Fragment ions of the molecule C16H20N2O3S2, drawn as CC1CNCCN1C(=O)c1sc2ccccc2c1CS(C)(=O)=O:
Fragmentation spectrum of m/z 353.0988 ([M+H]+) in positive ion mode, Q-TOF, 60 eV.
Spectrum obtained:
175.0222 100
147.0273 88
191.0172 25
135.0272 23
146.0192 18
161.0067 10
91.0548 10
103.0550 6
Collision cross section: 177.6
